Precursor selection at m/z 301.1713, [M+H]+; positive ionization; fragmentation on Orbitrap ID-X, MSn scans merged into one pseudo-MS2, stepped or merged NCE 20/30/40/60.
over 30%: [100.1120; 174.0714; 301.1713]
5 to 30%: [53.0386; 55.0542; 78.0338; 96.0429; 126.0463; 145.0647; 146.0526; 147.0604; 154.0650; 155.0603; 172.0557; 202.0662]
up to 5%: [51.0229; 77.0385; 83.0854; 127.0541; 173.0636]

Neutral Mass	300.1638
Precursor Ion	C18H22FN2O+
Fragments	202.0662 C12H9FNO+; 174.0714 C11H9FN+; 154.0650 C11H8N+; 100.1120 C6H14N+; 55.0542 C4H7+
Formula	C18H21FN2O
Name	2-[1-(4-FLUOROPHENYL)-1H-PYRROL-2-YL]-1-(3-METHYLPIPERIDIN-1-YL)ETHAN-1-ONE
Smiles	CC1CCCN(C(=O)Cc2cccn2-c2ccc(F)cc2)C1
